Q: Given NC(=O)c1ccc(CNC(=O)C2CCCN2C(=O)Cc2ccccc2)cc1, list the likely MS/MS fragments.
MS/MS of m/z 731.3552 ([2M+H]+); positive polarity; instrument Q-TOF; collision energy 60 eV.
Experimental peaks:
[70.0651,764] (C4H8N+)
[188.1075,999] (C12H14NO+)
[216.1015,150] (C13H14NO2+)
[248.1446,73]
CCS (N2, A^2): 259.8
